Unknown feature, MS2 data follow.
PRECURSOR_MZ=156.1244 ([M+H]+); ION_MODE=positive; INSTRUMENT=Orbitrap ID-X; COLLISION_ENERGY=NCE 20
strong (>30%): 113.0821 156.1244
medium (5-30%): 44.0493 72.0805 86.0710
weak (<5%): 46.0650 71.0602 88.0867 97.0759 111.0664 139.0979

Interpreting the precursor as [M+H]+ gives M = 156.1244 - 1.0073, i.e. 155.1171 Da.
At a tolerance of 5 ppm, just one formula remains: C6H13N5, with +0.2 ppm error and an RDBE of 3.
Fragment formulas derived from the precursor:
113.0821 C4H9N4+, loss of C2H5N
88.0867 C3H10N3+, loss of C3H4N2
86.0710 C3H8N3+, loss of C3H6N2
71.0602 C3H7N2+, loss of C3H7N3
44.0493 C2H6N+, loss of C4H8N4
Matched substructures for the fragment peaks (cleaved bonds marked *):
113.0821 *C1=NC(C)N=C(N)N1
Is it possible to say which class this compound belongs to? Aminotriazines
Everything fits C1(C)N=C(N)NC(N(C)C)=N1, a C6H13N5 molecule.
